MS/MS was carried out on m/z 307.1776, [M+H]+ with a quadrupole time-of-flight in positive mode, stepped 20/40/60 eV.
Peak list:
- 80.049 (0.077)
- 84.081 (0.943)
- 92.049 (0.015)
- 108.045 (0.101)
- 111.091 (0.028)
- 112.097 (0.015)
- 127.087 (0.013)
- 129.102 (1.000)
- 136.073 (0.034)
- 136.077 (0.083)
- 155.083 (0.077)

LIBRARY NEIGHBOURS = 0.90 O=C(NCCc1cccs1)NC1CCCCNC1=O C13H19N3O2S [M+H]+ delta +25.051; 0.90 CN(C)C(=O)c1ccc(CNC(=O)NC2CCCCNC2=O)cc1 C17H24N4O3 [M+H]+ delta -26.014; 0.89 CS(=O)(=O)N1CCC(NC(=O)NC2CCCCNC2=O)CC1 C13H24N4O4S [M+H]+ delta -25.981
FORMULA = C15H22N4O3
FRAGMENTS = 155.083 C7H11N2O2+; 136.077 C8H10NO+; 129.102 C6H13N2O+; 108.045 C6H6NO+; 84.081 C5H10N+; 80.049 C5H6N+
SMILES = CCOc1ncccc1CNC(=O)NC1CCCCNC1=O
